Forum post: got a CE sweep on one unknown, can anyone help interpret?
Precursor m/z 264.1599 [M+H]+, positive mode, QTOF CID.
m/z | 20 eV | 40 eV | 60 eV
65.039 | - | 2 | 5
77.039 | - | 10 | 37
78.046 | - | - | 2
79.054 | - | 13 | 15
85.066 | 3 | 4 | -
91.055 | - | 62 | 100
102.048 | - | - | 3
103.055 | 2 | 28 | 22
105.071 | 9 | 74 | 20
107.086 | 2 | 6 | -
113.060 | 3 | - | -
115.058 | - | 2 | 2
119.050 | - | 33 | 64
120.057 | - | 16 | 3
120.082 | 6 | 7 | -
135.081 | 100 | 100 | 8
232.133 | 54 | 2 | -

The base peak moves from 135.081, C9H11O+, at the lowest energy to 91.055, C7H7+, at the highest.
FRAGMENTS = 232.133 C14H18NO2+, 135.081 C9H11O+, 120.057 C8H8O+, 119.050 C8H7O+, 105.071 C8H9+, 103.055 C8H7+, 91.055 C7H7+, 79.054 C6H7+
FORMULA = C15H21NO3
SMILES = COCc1ccc(CNC(=O)C2CCOCC2)cc1
